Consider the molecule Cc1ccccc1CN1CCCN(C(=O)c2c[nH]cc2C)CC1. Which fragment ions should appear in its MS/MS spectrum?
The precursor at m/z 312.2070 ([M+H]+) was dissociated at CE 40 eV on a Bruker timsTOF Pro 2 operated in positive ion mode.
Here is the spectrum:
105.0702 <1000>
108.0448 <881>
205.1702 <227>
99.0922 <78>
80.0501 <42>
120.0444 <34>
212.1066 <26>
79.0547 <24>
101.1079 <24>
CCS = 173.3
